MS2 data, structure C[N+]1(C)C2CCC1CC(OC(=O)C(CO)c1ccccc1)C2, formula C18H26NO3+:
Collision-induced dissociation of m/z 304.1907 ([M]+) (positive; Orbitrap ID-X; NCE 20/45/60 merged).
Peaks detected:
mz 138.1273 intensity 100
mz 304.1904 intensity 98
mz 93.0695 intensity 34
mz 91.0538 intensity 12
mz 46.0649 intensity 9
mz 95.0851 intensity 7
mz 67.0539 intensity 7
mz 95.0488 intensity 6
mz 71.0726 intensity 5
mz 44.0493 intensity 3
